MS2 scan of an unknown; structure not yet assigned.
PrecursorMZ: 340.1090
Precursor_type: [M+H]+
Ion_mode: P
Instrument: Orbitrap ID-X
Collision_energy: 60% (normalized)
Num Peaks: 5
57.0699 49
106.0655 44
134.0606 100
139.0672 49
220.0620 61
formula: C18H14FN3O3
smiles: Cn1c(=O)c(C(=O)NN=Cc2cccc(F)c2)c(O)c2ccccc21
